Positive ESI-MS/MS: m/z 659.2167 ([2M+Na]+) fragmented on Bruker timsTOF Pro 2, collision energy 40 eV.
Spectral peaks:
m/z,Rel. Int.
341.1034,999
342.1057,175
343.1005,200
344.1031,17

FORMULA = C17H19ClN2O2
PRECURSOR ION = C34H38Cl2N4NaO4+
